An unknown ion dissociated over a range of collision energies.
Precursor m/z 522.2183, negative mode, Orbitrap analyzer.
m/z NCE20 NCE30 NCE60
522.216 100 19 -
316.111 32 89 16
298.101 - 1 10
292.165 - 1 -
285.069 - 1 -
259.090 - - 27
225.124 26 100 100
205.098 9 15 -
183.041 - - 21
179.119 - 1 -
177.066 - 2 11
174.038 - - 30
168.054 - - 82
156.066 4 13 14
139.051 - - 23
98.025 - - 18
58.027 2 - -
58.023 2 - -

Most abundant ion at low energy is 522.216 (C27H32N5O4S-); at high energy it is 225.124 (C11H17N2O3-).
Adduct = [M-H]-
Fragments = 316.111 C16H18N3O2S-; 259.090 C14H15N2OS-; 225.124 C11H17N2O3-; 205.098 C11H13N2O2-; 177.066 C9H9N2O2-; 174.038 C10H8NS-; 156.066 C7H10NO3-; 139.051 C6H7N2O2-
Formula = C27H33N5O4S
Smiles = Cc1ncsc1-c1ccc(CNC(=O)C2CC(O)CN2C(=O)C(NC(=O)C2(C#N)CC2)C(C)(C)C)cc1
